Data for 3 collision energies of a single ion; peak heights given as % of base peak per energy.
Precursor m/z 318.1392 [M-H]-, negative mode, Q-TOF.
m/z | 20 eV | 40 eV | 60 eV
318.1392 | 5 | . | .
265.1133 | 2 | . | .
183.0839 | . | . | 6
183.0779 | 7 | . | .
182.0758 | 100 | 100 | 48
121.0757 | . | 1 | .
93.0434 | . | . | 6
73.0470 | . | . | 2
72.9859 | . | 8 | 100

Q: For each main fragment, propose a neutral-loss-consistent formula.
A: 182.0758 C8H12N3S-
Q: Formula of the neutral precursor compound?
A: C15H21N5OS
Q: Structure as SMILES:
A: N#CCCN(C(=O)Nc1nnc(C2CCCCC2)s1)C1CC1
